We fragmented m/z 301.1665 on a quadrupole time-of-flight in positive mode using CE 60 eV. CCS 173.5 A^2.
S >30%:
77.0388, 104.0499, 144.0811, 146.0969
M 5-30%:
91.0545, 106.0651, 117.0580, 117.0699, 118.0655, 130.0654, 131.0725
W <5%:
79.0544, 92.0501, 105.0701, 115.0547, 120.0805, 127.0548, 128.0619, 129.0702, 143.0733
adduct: [M+H]+
precursor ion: C16H21N4O2+
fragments: 146.0969 C10H12N+, 144.0811 C10H10N+, 104.0499 C7H6N+, 91.0545 C7H7+, 77.0388 C6H5+
diagnostic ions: 77.0388 = phenyl
formula: C16H20N4O2
groups: aniline nitrogen, urea, benzene ring, pyrrolidine
smiles: Cc1noc(C)c1NC(=O)NC1CCN(c2ccccc2)C1
name: 3-(3,5-dimethyl-1,2-oxazol-4-yl)-1-(1-phenylpyrrolidin-3-yl)urea
